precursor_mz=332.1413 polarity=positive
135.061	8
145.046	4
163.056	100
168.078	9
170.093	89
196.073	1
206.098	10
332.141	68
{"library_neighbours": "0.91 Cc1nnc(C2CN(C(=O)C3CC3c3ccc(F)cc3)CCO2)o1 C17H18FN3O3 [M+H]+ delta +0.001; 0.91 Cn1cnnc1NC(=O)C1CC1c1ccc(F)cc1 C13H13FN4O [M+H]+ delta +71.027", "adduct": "[M+H]+", "formula": "C17H18FN3O3", "fragments": "206.098 C12H13FNO+; 163.056 C10H8FO+; 145.046 C10H6F+; 135.061 C9H8F+", "name": "4-[2-(2-fluorophenyl)cyclopropanecarbonyl]-2-(5-methyl-1,3,4-oxadiazol-2-yl)morpholine", "smiles": "Cc1nnc(C2CN(C(=O)C3CC3c3ccccc3F)CCO2)o1", "instrument": "Bruker timsTOF Pro 2", "collision_energy": "20 eV", "ccs": "171.1"}
